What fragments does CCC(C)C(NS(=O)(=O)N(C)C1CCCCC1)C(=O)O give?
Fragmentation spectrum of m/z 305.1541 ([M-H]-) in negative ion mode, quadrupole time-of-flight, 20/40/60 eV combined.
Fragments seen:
192.034 (100, C6H10NO4S-), 148.044 (61, C5H10NO2S-), 64.972 (27, HO2S-), 164.039 (22, C5H10NO3S-), 79.958 (11, O3S-), 63.963 (8, O2S-), 305.155 (5, C13H25N2O4S-)
Ion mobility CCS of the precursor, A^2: 170.5
